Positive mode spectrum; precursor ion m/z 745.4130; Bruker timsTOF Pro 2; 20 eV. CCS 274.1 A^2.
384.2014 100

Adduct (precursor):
[2M+Na]+
What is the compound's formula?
C18H27N5O3
